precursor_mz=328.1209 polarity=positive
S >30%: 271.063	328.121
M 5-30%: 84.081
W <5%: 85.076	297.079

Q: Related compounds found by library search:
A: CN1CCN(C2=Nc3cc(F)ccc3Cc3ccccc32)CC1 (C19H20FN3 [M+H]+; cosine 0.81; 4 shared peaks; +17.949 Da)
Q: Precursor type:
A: [M+H]+
Q: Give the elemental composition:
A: C18H18ClN3O
Q: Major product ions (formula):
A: 297.079 C17H14ClN2O+; 271.063 C15H12ClN2O+; 84.081 C5H10N+
Q: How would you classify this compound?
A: Organoheterocyclic compounds > Benzoxazepines > Dibenzoxazepines
Q: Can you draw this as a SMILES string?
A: CN1CCN(C2=Nc3ccccc3Oc3ccc(Cl)cc32)CC1
Q: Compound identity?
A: loxapine
Q: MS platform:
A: Orbitrap ID-X
Q: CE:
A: NCE 20%
